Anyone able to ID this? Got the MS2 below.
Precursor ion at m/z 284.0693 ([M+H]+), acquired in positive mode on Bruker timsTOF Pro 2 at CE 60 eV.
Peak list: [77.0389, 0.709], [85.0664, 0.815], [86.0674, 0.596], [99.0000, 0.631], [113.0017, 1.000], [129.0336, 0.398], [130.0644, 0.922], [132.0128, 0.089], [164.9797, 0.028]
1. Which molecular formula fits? C13H14ClNO4
2. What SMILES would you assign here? O=C(O)c1cc(NC(=O)C2CCCCO2)ccc1Cl
3. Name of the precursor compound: 2-chloro-5-(oxane-2-amido)benzoic acid
